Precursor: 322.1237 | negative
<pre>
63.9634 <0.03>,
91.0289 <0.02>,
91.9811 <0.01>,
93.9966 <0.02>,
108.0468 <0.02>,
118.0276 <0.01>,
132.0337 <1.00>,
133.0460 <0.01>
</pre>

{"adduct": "[M-H]-", "candidate_formulas": "C15H21N3O3S (+1.9 ppm), C12H19F2N3O5 (+5.3 ppm), C12H17N7O4 (-10.0 ppm); 42 CHNOPSFCl formulas within 10 ppm", "formula": "C15H21N3O3S", "smiles": "CS(=O)(=O)NCCC1CCCCN1c1nc2ccccc2o1", "instrument": "Bruker timsTOF Pro 2", "collision_energy": "60 eV", "ccs": "183.4"}
